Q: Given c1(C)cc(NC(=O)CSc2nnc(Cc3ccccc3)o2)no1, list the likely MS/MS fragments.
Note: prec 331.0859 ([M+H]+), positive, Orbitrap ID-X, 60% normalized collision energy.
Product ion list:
dominant (above 30% of base peak)	91.0538 [C7H7+]
intermediate (5-30%)	43.0177 [C2H3O+],54.0336 [C3H4N+],84.0440 [C4H6NO+],99.0549 [C4H7N2O+],115.0538,117.0695,131.0144 [C3H5N3OS+]
minor (below 5%)	44.0493,44.9791 [CHS+],53.0383,58.0397,72.0440,87.9848 [C2H2NOS+],103.0538,129.0113 [C4H5N2OS+]
